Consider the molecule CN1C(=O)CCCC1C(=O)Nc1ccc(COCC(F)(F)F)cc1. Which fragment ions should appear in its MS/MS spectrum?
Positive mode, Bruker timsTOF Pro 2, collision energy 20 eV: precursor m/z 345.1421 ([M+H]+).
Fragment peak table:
m/z;intensité;attribution
106.0651;21;C7H8N+
112.0760;100;C6H10NO+
245.1289;27;C14H17N2O2+
345.1421;41;C16H20F3N2O3+
